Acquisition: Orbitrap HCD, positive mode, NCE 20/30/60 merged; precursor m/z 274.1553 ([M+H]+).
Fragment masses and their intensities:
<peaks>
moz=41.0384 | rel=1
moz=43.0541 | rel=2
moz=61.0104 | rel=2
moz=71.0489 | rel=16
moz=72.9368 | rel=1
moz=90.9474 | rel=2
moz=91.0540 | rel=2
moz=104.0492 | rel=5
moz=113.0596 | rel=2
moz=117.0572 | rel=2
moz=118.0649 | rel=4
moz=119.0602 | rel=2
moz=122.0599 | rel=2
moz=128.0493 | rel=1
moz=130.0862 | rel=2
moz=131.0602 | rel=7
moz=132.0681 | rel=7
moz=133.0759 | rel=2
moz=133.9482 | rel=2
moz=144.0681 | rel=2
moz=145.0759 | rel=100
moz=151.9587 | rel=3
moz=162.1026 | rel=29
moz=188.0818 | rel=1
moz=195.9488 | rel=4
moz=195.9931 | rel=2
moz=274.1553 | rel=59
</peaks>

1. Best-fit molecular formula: C15H19N3O2
2. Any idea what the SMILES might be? O=C(CC1CCCO1)NCCc1c[nH]c2ncccc12
